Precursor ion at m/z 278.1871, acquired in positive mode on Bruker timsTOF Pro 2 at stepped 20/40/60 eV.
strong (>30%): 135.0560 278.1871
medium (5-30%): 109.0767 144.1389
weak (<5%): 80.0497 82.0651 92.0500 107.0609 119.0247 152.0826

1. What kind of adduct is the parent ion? [M+H]+
2. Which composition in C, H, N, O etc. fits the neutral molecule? C15H23N3O2
3. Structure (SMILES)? Cc1cncc(NC(=O)NCC2CCOC2C(C)C)c1
4. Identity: 1-(5-methylpyridin-3-yl)-3-{[2-(propan-2-yl)oxolan-3-yl]methyl}urea
